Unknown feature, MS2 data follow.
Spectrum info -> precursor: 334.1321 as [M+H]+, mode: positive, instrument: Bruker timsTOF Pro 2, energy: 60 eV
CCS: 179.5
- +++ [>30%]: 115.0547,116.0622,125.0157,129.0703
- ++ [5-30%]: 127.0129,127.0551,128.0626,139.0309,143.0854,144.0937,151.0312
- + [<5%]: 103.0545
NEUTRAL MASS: 333.1244
PRECURSOR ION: C17H21ClN3O2+
FRAGMENTS: 129.0703 C10H9+; 125.0157 C7H6Cl+; 115.0547 C9H7+
DIAGNOSTIC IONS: 125.0157 = chlorobenzyl
FORMULA: C17H20ClN3O2
RDBE: 9
GROUPS: amide, benzene ring, aryl chloride
SMILES: Cc1noc(CCNC(=O)C2(c3cccc(Cl)c3)CC(C)C2)n1
